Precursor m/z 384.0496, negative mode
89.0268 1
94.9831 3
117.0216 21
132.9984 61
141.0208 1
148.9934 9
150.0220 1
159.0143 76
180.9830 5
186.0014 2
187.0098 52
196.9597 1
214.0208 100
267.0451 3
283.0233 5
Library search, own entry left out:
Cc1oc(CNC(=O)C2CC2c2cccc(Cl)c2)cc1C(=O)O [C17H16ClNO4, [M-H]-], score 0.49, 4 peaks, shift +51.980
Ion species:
[M-H]-
MolecularFormula:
C15H16FN3O4S2
What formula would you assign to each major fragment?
267.0451 C11H11N2O4S-; 117.0216 C7H3NO-
Structural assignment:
O=C(Cc1cscn1)Nc1cc(S(=O)(=O)N2CCOCC2)ccc1F
Which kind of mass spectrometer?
Bruker timsTOF Pro 2
Which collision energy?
60 eV
Collision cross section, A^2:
186.7
